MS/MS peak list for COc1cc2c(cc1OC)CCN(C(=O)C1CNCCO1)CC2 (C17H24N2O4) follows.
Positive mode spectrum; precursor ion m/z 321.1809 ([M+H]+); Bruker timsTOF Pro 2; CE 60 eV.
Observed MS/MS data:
86.0609: 75.8; 91.0561: 18.5; 117.0706: 16.1; 121.0651: 20.8; 133.0654: 15.5; 135.0806: 15.9; 145.0651: 21.5; 147.0812: 13.6;
148.0888: 19.5; 149.0602: 16.2; 160.0854: 37.4; 161.0603: 12.3; 164.0836: 100.0; 174.0921: 11.9; 176.0839: 21.3; 179.1073: 40.4
CCS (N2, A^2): 173.9
